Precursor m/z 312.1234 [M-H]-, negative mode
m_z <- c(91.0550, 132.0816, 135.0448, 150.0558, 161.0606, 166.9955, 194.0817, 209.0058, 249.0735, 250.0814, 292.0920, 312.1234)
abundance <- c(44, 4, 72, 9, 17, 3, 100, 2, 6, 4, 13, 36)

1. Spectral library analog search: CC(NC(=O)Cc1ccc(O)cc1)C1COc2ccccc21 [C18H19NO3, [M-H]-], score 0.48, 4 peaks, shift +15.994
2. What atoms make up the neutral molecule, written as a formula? C18H19NO4
3. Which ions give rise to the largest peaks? 194.0817 C10H12NO3-; 161.0606 C10H9O2-; 150.0558 C8H8NO2-; 135.0448 C8H7O2-; 132.0816 C9H10N-; 91.0550 C7H7-
4. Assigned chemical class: Phenylpropanoic acids
5. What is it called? CPA inhibitor
6. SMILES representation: O=C(O)C(Cc1ccccc1)CN(O)C(=O)Cc1ccccc1
7. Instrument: Orbitrap ID-X
8. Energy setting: NCE 15%
